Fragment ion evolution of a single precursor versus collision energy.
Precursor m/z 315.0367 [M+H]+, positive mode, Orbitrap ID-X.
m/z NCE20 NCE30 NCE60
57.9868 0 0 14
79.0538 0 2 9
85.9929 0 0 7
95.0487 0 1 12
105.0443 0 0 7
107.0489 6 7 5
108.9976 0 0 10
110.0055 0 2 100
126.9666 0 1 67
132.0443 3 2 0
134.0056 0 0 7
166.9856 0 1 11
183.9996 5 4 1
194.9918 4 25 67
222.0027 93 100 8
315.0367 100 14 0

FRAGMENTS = 222.0027 C8H6N4S2+, 95.0487 C6H7O+
FORMULA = C14H10N4OS2
SMILES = c1ccc(OCc2nn3c(-c4cccs4)nnc3s2)cc1
